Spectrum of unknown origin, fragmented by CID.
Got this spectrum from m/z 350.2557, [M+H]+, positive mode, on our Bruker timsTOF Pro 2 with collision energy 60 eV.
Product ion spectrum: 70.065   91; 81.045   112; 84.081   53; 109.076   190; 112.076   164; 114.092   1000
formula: C18H31N5O2
smiles: N1(Cc2nccn2CC)CCCN(C(=O)C(C)N2CCOCC2)CC1
name: 1-{4-[(1-ethyl-1H-imidazol-2-yl)methyl]-1,4-diazepan-1-yl}-2-(morpholin-4-yl)propan-1-one
